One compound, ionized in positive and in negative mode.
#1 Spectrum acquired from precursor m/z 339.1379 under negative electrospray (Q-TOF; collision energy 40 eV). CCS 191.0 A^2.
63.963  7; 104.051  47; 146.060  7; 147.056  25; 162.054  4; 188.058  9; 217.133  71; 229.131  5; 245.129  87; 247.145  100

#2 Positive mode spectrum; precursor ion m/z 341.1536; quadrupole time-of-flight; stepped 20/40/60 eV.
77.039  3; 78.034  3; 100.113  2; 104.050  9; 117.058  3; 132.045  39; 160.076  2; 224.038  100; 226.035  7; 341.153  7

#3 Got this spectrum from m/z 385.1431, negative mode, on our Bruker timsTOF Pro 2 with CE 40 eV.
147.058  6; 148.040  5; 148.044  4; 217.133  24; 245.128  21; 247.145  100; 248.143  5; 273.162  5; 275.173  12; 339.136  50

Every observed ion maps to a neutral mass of 340.1452 from 339.1379 as [M-H]-, 340.1463 from 341.1536 as [M+H]+, 340.1449 from 385.1431 as [M+HCOO]-.
Question: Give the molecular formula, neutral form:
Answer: C16H24N2O4S
Question: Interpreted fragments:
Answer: from the [M+H]+ precursor, 224.038 C10H10NO3S+, 132.045 C8H6NO+, 117.058 C8H7N+, 104.050 C7H6N+, 77.039 C6H5+
Question: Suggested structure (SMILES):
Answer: CC(C)CC(CO)NC(=O)c1ccc(N2CCCS2(=O)=O)cc1
